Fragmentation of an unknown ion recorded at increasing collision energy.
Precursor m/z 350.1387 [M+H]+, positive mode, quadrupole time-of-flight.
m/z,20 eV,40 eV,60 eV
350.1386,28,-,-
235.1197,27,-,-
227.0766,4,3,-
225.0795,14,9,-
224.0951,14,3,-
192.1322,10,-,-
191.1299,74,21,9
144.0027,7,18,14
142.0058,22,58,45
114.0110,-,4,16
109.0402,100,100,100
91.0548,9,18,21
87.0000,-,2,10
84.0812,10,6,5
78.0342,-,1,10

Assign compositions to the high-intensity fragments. 235.1197 C11H15N4O2+, 225.0795 C11H14ClN2O+, 224.0951 C11H15ClN3+, 191.1299 C10H15N4+, 142.0058 C6H5ClNO+, 114.0110 C5H5ClN+, 109.0402 C5H5N2O+, 78.0342 C5H4N+. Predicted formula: C16H20ClN5O2. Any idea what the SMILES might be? Cn1cc(C(=O)NCC2CCCN2C(=O)c2cc(Cl)cn2C)cn1.
